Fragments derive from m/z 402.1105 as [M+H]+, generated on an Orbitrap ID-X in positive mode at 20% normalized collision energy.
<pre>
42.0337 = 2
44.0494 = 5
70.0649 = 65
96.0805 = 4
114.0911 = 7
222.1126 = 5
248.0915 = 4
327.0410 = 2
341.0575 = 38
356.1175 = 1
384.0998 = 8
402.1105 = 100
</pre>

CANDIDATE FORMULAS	C11H24Cl2F3N5OS (+0.4 ppm), C21H20ClNO5 (+0.6 ppm), C15H12F5N7O (+2.2 ppm), C19H19N3O5S (-3.3 ppm); 92 CHNOPSFCl formulas within 5 ppm
FORMULA	C21H20ClNO5
FRAGMENTS	384.0998 C21H19ClNO4+; 341.0575 C19H14ClO4+; 114.0911 C6H12NO+; 70.0649 C4H8N+; 44.0494 C2H6N+
CLASS	Phenylpropanoids and polyketides > Flavonoids > Flavones
NAME	Flavopiridol
SMILES	CN1CCC(c2c(O)cc(O)c3c(=O)cc(-c4ccccc4Cl)oc23)C(O)C1
